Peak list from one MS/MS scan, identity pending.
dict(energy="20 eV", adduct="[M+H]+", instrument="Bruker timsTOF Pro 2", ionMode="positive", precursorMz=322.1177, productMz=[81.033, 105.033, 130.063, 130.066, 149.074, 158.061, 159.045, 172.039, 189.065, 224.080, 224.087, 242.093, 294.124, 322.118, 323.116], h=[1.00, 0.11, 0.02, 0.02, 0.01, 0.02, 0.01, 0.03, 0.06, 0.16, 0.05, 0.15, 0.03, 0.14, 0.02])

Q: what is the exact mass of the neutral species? 321.1113. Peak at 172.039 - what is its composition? C10H6NO2+. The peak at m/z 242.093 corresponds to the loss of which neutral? C5H4O. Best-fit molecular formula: C18H15N3O3. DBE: 13. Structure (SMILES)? N#CCCN(Cc1ccco1)C(=O)c1cc(-c2ccccc2)on1.
